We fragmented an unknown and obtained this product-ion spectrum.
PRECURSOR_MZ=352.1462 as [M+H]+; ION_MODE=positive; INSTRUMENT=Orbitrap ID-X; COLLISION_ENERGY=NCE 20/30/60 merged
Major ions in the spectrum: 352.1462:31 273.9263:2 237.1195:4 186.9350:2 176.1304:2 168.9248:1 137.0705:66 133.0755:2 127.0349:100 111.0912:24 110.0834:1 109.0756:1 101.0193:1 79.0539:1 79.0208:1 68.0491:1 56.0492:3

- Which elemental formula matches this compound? C17H19F2N3O3
- Key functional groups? carboxylic acid; amide; benzene ring; pyrazole; aryl fluoride
- Which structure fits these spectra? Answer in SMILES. Cc1nn(C)c(C)c1C(=O)N(CCC(=O)O)Cc1ccc(F)c(F)c1
